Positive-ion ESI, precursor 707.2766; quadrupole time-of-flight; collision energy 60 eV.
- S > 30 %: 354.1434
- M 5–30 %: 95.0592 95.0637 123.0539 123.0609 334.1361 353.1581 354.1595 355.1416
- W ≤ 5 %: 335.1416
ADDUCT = [2M+H]+
FORMULA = C17H18F3N3O2
FRAGMENTS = 334.1361 C17H18F2N3O2+; 123.0539 C6H7N2O+; 95.0592 C5H7N2+
GROUPS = amide; alcohol; benzene ring; pyrrolidine; pyrazole; trifluoromethyl
SMILES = Cn1cc(CC(=O)N2CC(O)CC2c2ccccc2C(F)(F)F)cn1
